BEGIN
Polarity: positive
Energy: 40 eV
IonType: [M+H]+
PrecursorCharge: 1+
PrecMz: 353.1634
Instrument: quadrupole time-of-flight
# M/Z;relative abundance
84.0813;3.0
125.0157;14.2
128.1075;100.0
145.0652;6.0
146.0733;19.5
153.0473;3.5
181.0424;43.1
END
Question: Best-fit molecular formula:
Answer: C18H25ClN2O3
Question: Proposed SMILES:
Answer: CC(C)(C(=O)NC1CCCOc2cc(Cl)ccc21)N1CCOCC1
